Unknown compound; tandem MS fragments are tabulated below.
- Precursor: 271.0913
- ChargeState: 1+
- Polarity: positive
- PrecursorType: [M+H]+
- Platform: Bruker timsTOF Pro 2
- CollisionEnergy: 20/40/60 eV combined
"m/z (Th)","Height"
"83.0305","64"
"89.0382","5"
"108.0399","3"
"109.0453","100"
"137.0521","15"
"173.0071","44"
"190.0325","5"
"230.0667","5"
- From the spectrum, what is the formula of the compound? C12H15FN2O2S
- Annotated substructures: nitrile; sulfonamide; benzene ring; aryl fluoride
- Structure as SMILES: c1(S(=O)(=O)NC(CC)CC#N)c(C)cccc1F
